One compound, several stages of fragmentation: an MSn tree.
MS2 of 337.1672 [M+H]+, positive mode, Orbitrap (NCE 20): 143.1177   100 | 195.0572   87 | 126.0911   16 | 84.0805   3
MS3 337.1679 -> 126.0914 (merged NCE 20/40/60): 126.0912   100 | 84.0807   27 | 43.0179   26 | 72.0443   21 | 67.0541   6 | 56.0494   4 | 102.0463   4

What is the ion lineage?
C18H26ClN2O2+ -(C11H14ClNO)-> C7H12NO+
- Which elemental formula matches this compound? C18H25ClN2O2
- Translate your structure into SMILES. COc1ccc2c(c1Cl)C(NC1CCN(C(C)=O)CC1)CCC2
